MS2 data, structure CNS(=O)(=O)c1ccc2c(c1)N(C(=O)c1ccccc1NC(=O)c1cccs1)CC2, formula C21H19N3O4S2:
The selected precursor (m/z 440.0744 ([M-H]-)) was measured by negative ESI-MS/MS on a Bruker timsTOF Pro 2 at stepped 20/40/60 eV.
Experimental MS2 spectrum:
[93.997:120[CH4NO2S-] 117.059:74[C8H7N-] 147.093:56[C9H11N2-] 180.012:29[C8H6NO2S-] 181.021:149[C8H7NO2S-] 209.039:48[C9H9N2O2S-] 211.055:999[C9H11N2O2S-] 440.075:119[C21H18N3O4S2-]]
CCS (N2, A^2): 188.5
